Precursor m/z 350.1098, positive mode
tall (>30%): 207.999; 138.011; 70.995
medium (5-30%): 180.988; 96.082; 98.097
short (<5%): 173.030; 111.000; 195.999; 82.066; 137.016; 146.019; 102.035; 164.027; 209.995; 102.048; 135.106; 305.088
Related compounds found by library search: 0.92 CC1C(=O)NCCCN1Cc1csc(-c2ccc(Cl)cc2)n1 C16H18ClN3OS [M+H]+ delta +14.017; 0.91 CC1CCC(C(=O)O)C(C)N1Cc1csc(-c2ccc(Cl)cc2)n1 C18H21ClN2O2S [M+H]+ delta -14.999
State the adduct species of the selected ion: [M+H]+
Exact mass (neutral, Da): 349.1016
Composition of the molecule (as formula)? C17H20ClN3OS
For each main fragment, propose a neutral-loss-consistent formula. 207.999 C10H7ClNS+, 173.030 C10H7NS+, 111.000 C6H4Cl+, 98.097 C6H12N+, 96.082 C6H10N+
Proposed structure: C(c1csc(-c2ccc(Cl)cc2)n1)N1CCCCC1(C)C(N)=O
Which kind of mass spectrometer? Bruker timsTOF Pro 2
Which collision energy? 60 eV
CCS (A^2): 183.3
